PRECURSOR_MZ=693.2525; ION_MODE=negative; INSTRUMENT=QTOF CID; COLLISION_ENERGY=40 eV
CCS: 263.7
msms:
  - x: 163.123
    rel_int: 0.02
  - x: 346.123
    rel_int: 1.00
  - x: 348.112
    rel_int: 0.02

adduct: [2M-H]-
formula: C17H21N3O3S
groups: carboxylic acid, lactam, thiophene, pyrazole
smiles: CC(C)(C)n1cc(C2C(C(=O)O)CC(=O)N2Cc2ccsc2)cn1
